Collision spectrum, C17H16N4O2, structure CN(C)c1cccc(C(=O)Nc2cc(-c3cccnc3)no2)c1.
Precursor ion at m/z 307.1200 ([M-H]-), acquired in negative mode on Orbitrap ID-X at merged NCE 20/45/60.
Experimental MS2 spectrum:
m/z:102.0343, height:15
m/z:159.0919, height:2
m/z:203.0817, height:15
m/z:307.1191, height:100
